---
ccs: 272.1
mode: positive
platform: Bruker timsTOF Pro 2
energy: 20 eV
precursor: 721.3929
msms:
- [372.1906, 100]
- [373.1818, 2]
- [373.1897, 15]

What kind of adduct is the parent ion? [2M+Na]+
State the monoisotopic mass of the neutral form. 349.2002
What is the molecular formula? C18H27N3O4
Label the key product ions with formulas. 372.1906 C18H27N3NaO4+
